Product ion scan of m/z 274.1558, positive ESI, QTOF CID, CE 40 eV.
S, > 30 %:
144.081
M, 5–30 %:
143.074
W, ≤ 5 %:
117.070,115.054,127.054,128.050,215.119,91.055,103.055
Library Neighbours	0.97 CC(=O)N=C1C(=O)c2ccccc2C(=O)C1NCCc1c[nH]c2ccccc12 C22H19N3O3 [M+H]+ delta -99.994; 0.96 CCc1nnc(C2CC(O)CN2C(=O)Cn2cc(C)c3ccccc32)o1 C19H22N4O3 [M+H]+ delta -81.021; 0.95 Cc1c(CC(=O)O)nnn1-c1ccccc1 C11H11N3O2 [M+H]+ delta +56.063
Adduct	[M+H]+
Formula	C15H19N3O2
Groups	amide, benzene ring, indole
Smiles	CC(=O)NCCNC(=O)Cn1cc(C)c2ccccc21
